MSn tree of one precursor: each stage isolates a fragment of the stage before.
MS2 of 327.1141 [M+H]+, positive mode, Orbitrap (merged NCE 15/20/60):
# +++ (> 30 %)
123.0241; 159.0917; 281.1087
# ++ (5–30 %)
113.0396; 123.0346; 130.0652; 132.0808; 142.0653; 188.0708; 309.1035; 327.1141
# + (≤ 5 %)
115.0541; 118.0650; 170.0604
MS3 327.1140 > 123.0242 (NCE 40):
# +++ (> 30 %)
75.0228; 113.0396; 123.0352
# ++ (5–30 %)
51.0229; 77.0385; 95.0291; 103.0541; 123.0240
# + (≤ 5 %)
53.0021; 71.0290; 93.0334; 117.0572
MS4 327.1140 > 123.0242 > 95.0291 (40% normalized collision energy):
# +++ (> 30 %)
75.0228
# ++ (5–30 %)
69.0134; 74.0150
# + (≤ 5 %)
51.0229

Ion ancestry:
C18H16FN2O3+ -(C11H12N2O2)-> C7H4FO+ -(CO)-> C6H4F+
1. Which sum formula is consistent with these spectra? C18H15FN2O3
2. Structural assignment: O=C(NC(Cc1c[nH]c2ccccc12)C(=O)O)c1ccc(F)cc1
3. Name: 2-[(4-fluorobenzoyl)amino]-3-(1H-indol-3-yl)propanoic acid
